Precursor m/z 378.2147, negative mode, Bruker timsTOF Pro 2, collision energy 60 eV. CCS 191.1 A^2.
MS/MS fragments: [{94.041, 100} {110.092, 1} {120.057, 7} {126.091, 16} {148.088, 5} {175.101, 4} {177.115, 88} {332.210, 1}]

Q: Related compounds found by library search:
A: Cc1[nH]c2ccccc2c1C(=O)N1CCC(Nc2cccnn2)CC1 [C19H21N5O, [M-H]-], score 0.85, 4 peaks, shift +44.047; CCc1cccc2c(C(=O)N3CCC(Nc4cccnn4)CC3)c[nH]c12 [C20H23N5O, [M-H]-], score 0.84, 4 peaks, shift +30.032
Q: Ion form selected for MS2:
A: [M+HCOO]-
Q: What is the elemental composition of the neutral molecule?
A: C17H27N5O2
Q: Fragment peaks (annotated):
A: 177.115 C9H13N4-, 126.091 C7H12NO-, 94.041 C4H4N3-
Q: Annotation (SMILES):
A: CC(NC(=O)C(C)(C)C)C(=O)N1CCC(Nc2cccnn2)CC1
Q: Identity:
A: 2,2-dimethyl-N-(1-oxo-1-{4-[(pyridazin-3-yl)amino]piperidin-1-yl}propan-2-yl)propanamide
